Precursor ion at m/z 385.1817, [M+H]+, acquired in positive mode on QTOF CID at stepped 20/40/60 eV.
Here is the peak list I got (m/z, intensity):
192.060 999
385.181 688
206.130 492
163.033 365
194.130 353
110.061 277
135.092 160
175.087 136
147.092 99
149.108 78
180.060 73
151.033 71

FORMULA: C19H24N6OS
SMILES: Cc1csc2nc(C)nc(NCC3CC(=O)N(C)C3c3cnn(C)c3C)c12
